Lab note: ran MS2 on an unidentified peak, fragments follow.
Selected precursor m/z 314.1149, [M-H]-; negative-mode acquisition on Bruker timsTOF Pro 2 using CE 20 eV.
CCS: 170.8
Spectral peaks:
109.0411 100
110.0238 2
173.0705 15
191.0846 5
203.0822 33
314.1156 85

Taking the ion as [M-H]-, the neutral mass is 314.1149 + 1.0073 = 315.1222 Da.
44 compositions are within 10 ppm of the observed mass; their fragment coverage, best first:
C16H17N3O4 +0.9 ppm, 100%
C9H17N9O2S -1.3 ppm, 100%
C9H14F5N7 -2.9 ppm, 100%
Peak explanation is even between C16H17N3O4 and C9H14F5N7. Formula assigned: C16H17N3O4 (+0.9 ppm, RDBE 10).
How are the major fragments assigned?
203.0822 C11H11N2O2-, loss of C5H5NO2
191.0846 C10H11N2O2-, loss of C6H5NO2
109.0411 C5H5N2O-, loss of C11H11NO3
Fragments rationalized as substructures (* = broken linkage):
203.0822 *CCCC(C*)C(=O)Nc1ncccc1O
109.0411 *Nc1ncccc1O
The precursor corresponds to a C16H17N3O4 species with structure O=C(Nc1ncccc1O)C1CCCN(C(=O)c2ccco2)C1.
